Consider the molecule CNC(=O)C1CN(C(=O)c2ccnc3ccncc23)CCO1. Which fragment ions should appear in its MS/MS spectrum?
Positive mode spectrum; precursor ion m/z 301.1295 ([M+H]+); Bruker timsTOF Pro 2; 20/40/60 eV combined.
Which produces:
- S (above 30% of base peak): 129.045 157.040 301.131
- M (5-30%): 75.023 102.034 159.056 242.093
- W (below 5%): 131.061
CCS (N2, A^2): 166.0
